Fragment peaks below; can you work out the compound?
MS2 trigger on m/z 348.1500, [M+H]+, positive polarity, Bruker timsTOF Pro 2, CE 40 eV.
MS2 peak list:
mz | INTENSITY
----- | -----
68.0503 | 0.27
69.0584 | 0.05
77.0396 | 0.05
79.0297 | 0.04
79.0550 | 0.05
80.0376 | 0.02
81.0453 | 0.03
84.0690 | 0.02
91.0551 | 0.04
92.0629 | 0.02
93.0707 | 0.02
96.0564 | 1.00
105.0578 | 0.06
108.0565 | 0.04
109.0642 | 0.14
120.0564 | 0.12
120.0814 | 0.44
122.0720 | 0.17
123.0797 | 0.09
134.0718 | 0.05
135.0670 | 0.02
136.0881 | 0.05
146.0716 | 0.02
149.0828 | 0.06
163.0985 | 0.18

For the [M+H]+ case the neutral comes to 348.1500 - 1.0073 = 347.1427 Da.
Taking C16H21N5O2S from the 63 candidates at 10 ppm (+3.2 ppm error, RDBE 9).
Going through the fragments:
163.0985 C8H11N4+, loss of C8H11NO2S
122.0720 C6H8N3+, loss of C10H14N2O2S
120.0814 C8H10N+, loss of C8H12N4O2S
96.0564 C4H6N3+, loss of C12H16N2O2S
68.0503 C4H6N+, loss of C12H16N4O2S
Which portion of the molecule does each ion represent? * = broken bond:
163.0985 *N1CCN(c2cnccn2)CC1
120.0814 *c1cccc(N(C)C)c1
96.0564 *N(*)c1cnccn1
Pretty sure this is N,N-dimethyl-3-{[4-(pyrazin-2-yl)piperazin-1-yl]sulfonyl}aniline, C16H21N5O2S, SMILES CN(C)c1cccc(S(=O)(=O)N2CCN(c3cnccn3)CC2)c1.
